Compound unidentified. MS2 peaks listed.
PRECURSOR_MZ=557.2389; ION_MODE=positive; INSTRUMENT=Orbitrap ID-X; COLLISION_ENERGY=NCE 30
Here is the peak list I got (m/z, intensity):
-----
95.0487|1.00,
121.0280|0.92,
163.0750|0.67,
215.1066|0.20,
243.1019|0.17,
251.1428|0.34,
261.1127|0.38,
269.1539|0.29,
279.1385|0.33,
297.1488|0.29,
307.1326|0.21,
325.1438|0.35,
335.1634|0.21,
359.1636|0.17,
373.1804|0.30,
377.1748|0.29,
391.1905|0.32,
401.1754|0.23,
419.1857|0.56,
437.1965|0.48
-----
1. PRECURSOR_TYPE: [M+H-H2O]+
2. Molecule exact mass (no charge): 574.2414
3. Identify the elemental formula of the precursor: C30H37O10+
4. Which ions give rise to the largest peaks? 437.1965 C26H29O6+, 419.1857 C26H27O5+, 163.0750 C10H11O2+, 121.0280 C7H5O2+, 95.0487 C6H7O+
5. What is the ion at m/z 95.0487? C6H7O+
6. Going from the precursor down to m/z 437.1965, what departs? C4H8O4
7. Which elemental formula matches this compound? C30H38O11
8. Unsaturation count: 12
9. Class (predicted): Lipids and lipid-like molecules > Prenol lipids
10. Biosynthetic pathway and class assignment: Terpenoids / Triterpenoids / Limonoids
11. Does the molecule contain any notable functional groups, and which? ester; ketone; alcohol; furan; steroid-type tetracycle
12. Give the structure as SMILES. CC(=O)OC1CC(O)C23COC(O)C1(C)C2CC(O)C1(C)C2C(=O)CC(c4ccoc4)C2(C)C(OC(C)=O)C(=O)C13
13. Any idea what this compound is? Isochuanliansu
14. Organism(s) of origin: Melia azedarach
